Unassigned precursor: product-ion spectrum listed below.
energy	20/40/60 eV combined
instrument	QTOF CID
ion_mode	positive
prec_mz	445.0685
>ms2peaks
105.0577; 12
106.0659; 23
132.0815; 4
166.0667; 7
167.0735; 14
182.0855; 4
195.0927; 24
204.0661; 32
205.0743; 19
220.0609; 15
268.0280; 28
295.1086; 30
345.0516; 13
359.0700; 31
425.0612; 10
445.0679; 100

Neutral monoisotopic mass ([M+H]+): 445.0685 - 1.0073 = 444.0612 Da
Elemental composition C18H15F3N2O6S (+2.1 ppm, RDBE 11), picked from 380 formulas within 10 ppm.
Formulas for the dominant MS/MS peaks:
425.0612 C18H15F2N2O6S+, loss of hydrogen fluoride (FH)
359.0700 C17H15N2O5S+, loss of CHF3O
345.0516 C14H12F3N2O3S+, loss of C4H4O3
105.0577 C7H7N+, loss of C11H9F3NO6S
Q: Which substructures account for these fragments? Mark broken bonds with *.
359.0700 *c1cccc(NS(=O)(=O)c2ccc(N3CC(C(=O)O)CC3=O)cc2)c1
345.0516 *CN(*)c1ccc(S(=O)(=O)Nc2cccc(OC(F)(F)F)c2)cc1
Formula C18H15F3N2O6S - structure O=C(O)C1CC(=O)N(c2ccc(S(=O)(=O)Nc3cccc(OC(F)(F)F)c3)cc2)C1.
